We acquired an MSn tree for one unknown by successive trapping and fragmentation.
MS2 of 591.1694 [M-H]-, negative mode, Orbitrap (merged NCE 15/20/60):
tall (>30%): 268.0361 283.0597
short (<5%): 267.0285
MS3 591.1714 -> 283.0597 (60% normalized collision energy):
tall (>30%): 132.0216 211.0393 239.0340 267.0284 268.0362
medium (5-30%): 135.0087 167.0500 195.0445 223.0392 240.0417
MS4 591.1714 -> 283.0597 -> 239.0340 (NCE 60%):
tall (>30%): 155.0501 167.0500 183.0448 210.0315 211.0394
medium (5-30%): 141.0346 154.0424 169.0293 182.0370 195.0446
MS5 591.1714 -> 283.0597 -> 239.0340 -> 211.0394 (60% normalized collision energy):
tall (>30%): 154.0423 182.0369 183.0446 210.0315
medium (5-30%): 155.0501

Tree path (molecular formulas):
C28H31O14- -(C12H20O9)-> C16H11O5- -(C2H4O)-> C14H7O4- -(CO)-> C13H7O3-
Formula: C28H32O14
Smiles: COc1ccc(-c2coc3cc(OC4OC(COC5OC(C)C(O)C(O)C5O)C(O)C(O)C4O)cc(O)c3c2=O)cc1
